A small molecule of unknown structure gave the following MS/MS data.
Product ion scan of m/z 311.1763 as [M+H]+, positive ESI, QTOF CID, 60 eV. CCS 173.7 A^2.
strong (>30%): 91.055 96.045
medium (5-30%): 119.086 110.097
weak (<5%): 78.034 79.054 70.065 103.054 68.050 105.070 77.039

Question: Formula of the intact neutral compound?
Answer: C19H22N2O2
Question: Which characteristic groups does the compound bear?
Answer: amide; benzene ring; pyridine; pyrrolidine
Question: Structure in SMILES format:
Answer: CC(C)(C(=O)N1CCC(Oc2cccnc2)C1)c1ccccc1
